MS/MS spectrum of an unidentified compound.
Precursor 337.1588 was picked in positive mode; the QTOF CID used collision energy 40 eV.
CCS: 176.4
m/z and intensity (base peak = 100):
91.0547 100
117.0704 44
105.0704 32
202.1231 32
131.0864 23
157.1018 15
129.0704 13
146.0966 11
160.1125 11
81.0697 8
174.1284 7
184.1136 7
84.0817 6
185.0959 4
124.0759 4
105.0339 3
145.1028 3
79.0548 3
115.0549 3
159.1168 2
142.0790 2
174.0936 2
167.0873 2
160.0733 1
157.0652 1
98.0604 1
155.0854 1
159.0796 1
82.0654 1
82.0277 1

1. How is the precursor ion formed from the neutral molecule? [M+H]+
2. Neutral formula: C17H24N2O3S
3. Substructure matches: urea, benzene ring
4. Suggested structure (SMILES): O=C(NC1CCS(=O)(=O)C1)N1CCCC(c2ccccc2)CC1
